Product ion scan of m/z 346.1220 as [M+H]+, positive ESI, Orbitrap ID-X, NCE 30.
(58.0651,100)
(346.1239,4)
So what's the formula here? C17H19N3O3S. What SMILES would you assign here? Cc1ccc(S(=O)(=O)Nc2ccc3onc(CN(C)C)c3c2)cc1.
